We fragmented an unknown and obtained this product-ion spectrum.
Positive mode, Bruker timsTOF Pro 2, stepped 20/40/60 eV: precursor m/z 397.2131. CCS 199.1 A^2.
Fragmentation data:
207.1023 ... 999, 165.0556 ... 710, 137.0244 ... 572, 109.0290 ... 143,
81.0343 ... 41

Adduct [M+H]+ -> M = 397.2131 - 1.0073 = 396.2058 Da
Within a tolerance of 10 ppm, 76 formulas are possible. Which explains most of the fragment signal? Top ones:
C20H29FN2O5 -0.6 ppm, 100%
C21H33O5P -1.9 ppm, 100%
C22H33ClO4 -2.3 ppm, 100%
C23H28N2O4 +2.3 ppm, 100%
Fragment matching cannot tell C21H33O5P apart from C23H28N2O4; the correct formula is C23H28N2O4 (+2.3 ppm, RDBE 11).
MS2 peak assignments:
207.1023 C12H15O3+, loss of C11H14N2O
165.0556 C9H9O3+, loss of C14H20N2O
81.0343 C5H5O+, loss of C18H24N2O3
Bond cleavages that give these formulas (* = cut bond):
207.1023 *C(=O)c1ccc(OCCC)c(OCC)c1
165.0556 *Oc1ccc(C(*)=O)cc1OCC
The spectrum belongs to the C23H28N2O4 compound CCCOc1ccc(C(=O)N2CCCN(C(C)=O)c3ccccc32)cc1OCC.
